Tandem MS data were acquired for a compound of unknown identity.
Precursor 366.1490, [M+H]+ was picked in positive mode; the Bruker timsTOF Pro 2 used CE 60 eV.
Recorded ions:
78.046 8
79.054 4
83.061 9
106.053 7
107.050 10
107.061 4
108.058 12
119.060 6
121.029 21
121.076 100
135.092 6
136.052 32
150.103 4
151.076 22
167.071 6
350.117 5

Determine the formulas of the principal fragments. 151.076 C9H11O2+; 121.076 C7H9N2+; 107.050 C7H7O+; 106.053 C6H6N2+; 83.061 C4H7N2+
From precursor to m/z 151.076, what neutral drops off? C8H13N3O2S
What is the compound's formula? C17H23N3O4S
Groups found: methoxy; sulfonamide; benzene ring; imidazole
Deduced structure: COc1cc(C)c(S(=O)(=O)NCC2CCn3ccnc3C2)cc1OC
